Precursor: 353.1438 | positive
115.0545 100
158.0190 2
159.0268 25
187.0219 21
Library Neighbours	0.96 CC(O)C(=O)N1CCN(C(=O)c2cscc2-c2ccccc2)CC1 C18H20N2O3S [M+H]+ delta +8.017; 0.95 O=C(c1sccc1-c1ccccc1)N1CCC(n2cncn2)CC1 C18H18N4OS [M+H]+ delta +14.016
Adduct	[M+H]+
Candidate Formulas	C19H20N4OS (+2.1 ppm), C12H24ClF3N2O4 (-3.3 ppm), C13H25ClN4O3S (+8.3 ppm); 77 CHNOPSFCl formulas within 10 ppm
Formula	C19H20N4OS
Smiles	O=C(c1sccc1-c1ccccc1)N1CCC(Cn2ccnn2)CC1
Name	1-(3-phenylthiophene-2-carbonyl)-4-[(1H-1,2,3-triazol-1-yl)methyl]piperidine
Instrument	Bruker timsTOF Pro 2
Collision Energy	60 eV
Ccs	176.6
